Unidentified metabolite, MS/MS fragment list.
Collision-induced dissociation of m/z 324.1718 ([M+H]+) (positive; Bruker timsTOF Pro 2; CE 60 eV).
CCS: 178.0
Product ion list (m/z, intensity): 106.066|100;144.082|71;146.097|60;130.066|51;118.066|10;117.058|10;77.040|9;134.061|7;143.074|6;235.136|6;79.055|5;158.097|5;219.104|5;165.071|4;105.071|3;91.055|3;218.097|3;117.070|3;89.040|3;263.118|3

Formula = C19H21N3O2
Groups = amide, aniline nitrogen, benzene ring
Smiles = c1cc(CN2c3ccccc3C(C(N)=O)CC2C)ccc1C(N)=O
